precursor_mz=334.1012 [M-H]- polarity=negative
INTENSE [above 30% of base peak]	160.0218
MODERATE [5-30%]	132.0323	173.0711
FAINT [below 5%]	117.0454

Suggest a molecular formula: C19H17N3OS
Inferred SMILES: O=c1[nH]c2ccccc2n1CCCSc1cccc2cccnc12
Instrument: Orbitrap ID-X, MSn scans merged into one pseudo-MS2
CE: merged NCE 20/30/40/60
